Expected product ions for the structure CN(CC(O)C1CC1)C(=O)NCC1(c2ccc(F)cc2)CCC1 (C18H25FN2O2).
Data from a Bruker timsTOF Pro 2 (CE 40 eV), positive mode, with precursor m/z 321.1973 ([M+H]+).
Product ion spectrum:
  67.0550,50
  68.0499,96
  82.0655,65
  83.0731,109
  85.0641,21
  91.0549,75
  96.0811,44
  98.0966,999
  109.0451,415
  131.0862,417
  141.1037,37
